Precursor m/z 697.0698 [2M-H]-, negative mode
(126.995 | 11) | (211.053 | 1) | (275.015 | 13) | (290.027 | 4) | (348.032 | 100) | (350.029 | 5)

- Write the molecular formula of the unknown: C13H16ClNO6S
- Calculate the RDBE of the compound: 6
- Proposed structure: O=C(O)CNS(=O)(=O)c1cc(Cl)ccc1OCC1CCOC1
- Which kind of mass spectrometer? Bruker timsTOF Pro 2
- Which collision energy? stepped 20/40/60 eV
- Collision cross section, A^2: 238.7
